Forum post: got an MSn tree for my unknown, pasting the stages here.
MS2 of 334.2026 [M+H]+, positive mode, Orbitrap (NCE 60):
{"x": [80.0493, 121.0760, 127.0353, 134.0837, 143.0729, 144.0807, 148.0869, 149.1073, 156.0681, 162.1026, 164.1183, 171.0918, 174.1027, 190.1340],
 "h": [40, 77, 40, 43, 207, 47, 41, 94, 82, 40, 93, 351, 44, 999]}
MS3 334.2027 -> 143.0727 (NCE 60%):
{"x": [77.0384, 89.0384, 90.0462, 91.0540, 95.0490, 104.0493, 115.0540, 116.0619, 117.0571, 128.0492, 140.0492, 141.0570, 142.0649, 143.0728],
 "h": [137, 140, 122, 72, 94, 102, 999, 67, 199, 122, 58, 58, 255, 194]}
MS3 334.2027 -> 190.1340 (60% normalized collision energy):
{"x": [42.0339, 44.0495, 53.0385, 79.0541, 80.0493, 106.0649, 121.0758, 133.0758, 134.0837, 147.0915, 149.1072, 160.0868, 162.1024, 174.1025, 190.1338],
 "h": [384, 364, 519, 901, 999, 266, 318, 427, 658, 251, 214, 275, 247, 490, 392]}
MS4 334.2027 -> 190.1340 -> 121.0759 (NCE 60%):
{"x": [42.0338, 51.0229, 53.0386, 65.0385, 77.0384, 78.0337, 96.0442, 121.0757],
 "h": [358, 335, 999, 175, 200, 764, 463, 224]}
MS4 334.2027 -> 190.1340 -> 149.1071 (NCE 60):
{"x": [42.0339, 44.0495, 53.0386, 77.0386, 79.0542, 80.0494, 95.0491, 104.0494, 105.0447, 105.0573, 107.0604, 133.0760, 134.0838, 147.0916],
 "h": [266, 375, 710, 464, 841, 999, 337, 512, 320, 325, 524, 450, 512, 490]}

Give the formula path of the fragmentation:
C20H24N5+ -(C9H8N2)-> C11H16N3+ -(C4H7N)-> C7H9N2+
C20H24N5+ -(C9H8N2)-> C11H16N3+ -(C2H3N)-> C9H13N2+
FORMULA: C20H23N5
SMILES: Cc1nc(C)c(C)c(N2CCN(c3ccnc4ccccc34)CC2)n1
NAME: 4-[4-(2,5,6-trimethylpyrimidin-4-yl)piperazin-1-yl]quinoline
